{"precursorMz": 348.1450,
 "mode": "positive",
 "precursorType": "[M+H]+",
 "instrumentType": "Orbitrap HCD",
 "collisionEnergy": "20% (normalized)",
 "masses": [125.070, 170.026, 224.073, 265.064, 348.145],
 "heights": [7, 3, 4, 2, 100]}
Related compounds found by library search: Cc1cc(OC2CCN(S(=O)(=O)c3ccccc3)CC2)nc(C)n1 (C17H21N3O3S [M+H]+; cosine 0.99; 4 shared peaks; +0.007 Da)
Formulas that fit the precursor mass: C12H27Cl2N3O4 (-0.4 ppm), C19H17N5O2 (-1.4 ppm), C16H18FN5O3 (-4.7 ppm), C13H22ClN5O4 (+4.9 ppm); 34 CHNOPSFCl formulas within 5 ppm
From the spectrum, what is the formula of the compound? C19H17N5O2
2D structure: CNC(=O)c1cccc(N2CC(O)=C(c3nc4ccccc4[nH]3)C2=N)c1
